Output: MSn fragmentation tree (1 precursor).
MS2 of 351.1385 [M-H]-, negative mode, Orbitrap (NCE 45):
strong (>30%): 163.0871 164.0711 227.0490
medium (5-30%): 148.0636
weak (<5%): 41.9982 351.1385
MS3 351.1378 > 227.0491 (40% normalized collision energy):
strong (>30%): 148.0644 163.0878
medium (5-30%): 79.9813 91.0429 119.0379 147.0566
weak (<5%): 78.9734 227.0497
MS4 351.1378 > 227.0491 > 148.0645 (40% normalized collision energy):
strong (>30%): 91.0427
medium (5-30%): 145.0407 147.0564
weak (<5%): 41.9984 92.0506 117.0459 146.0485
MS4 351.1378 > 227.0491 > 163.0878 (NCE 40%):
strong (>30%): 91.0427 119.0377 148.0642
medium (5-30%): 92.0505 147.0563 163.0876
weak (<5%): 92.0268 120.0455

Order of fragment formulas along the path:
C17H23N2O4S- -(C8H12O)-> C9H11N2O3S-
Molecular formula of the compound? C17H24N2O4S. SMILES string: CN(C)C(=O)c1ccc(S(=O)(=O)NC(=O)C2C(C)(C)C2(C)C)cc1.
